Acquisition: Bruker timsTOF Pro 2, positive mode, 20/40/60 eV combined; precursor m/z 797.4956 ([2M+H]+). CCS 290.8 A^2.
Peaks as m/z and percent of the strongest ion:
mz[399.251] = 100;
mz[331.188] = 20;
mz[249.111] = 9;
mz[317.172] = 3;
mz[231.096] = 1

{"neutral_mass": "398.2430", "formula": "C21H30N6O2", "precursor_ion": "C42H61N12O4+", "fragments": "399.251 C21H31N6O2+; 331.188 C16H23N6O2+; 249.111 C10H13N6O2+", "rdbe": "10", "smiles": "Cc1c(NC(=O)c2cnn(CC(=O)NC3CCCCC3)c2)cnn1C1CCCC1"}
